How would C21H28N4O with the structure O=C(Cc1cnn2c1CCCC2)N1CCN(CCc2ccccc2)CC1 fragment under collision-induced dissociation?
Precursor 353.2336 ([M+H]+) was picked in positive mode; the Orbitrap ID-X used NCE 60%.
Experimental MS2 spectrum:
Peak m/z|RelativeIntensity|ion
99.091|0.04|C5H11N2+
105.070|0.50|C8H9+
107.060|0.12|C6H7N2+
135.091|1.00|C8H11N2+
148.112|0.02|C10H14N+
163.087|0.03|C9H11N2O+
191.154|0.09|C12H19N2+
